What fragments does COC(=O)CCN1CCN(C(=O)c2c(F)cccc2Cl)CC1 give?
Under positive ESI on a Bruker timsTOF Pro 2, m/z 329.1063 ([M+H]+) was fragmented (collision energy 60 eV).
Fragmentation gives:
LARGE [30-100%]: 156.9858 [C7H3ClFO+], 128.9906 [C6H3ClF+]. MEDIUM [5-30%]: 108.9841 [C6H2Cl+].
CCS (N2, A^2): 174.3
